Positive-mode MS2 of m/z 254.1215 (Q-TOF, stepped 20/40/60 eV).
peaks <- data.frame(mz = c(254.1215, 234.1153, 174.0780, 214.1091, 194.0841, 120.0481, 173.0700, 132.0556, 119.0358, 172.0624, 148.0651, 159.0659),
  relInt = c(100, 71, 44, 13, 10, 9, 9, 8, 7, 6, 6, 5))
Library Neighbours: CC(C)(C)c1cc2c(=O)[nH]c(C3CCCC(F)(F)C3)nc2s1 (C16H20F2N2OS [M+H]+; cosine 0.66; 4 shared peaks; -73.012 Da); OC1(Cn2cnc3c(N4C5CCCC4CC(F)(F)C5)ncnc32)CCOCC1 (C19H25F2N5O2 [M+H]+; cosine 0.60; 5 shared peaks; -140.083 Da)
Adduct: [M+H]+
Neutral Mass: 253.1139
Candidate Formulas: C11H13F2N5 (+1.3 ppm), C13H19NO2S (+2.3 ppm), C8H14F3N5O (-3.2 ppm), C8H20ClN5S (+5.6 ppm); 10 CHNOPSFCl formulas within 10 ppm
Formula: C11H13F2N5
Neutral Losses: FH (hydrogen fluoride) to 234.1153
Smiles: n1cnc(NCC(C)(F)F)c2ncn(C3CC3)c12
Name: 9-cyclopropyl-N-(2,2-difluoropropyl)-9H-purin-6-amine
